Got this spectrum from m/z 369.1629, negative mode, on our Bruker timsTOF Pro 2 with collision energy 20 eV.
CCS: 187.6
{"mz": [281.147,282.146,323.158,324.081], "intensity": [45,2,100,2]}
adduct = [M+HCOO]-
candidate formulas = C17H22F2N2O2 (-0.7 ppm), C12H20N8O3 (-3.5 ppm), C13H18F2N8 (+7.6 ppm); 32 CHNOPSFCl formulas within 10 ppm
formula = C17H22F2N2O2
precursor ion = C18H23F2N2O4-
fragments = 323.158 C17H21F2N2O2-, 281.147 C15H19F2N2O-
neutral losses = CH2O2 (formic acid from the adduct) to 323.158
groups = amide; benzene ring; pyrrolidine; aryl fluoride
smiles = N(C(=O)C1CCCN1C(C)=O)C(C)CCc1ccc(F)c(F)c1
name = 1-acetyl-N-[4-(3,4-difluorophenyl)butan-2-yl]pyrrolidine-2-carboxamide
